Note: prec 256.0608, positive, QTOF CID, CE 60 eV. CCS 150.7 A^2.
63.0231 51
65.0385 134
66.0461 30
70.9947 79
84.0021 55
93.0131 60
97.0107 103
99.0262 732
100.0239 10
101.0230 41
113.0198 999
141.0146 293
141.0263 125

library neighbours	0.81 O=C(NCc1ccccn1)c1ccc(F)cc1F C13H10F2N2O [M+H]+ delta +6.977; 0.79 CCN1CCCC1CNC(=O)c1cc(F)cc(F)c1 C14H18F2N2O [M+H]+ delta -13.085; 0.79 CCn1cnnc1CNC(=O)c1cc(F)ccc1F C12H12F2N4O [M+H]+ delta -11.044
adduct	[M+H-H2O]+
neutral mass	273.0635
candidate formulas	C6H13ClFN5O4 (+0.3 ppm), C9H14F3NO3S (-2.1 ppm), C12H13F2NO2S (+2.1 ppm), C15H7N5O (-3.6 ppm), C8H16ClNO7 (+9.4 ppm); 27 CHNOPSFCl formulas within 10 ppm
formula	C12H13F2NO2S
fragments	141.0263 C6H7NOS+; 141.0146 C7H3F2O+; 113.0198 C6H3F2+; 99.0262 C5H7S+; 65.0385 C5H5+
smiles	c1(F)cccc(C(=O)NCC2(O)CCSC2)c1F
